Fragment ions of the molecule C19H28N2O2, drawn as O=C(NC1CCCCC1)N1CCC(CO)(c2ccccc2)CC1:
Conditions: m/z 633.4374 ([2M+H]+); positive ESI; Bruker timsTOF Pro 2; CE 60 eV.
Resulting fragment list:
strong (>30%): 174.128 [C12H16N+] 192.139 [C12H18NO+]
medium (5-30%): 132.082 [C9H10N+] 317.223 [C19H29N2O2+]
weak (<5%): 129.070 [C10H9+] 145.102 [C11H13+] 157.101 [C12H13+]
CCS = 263.4
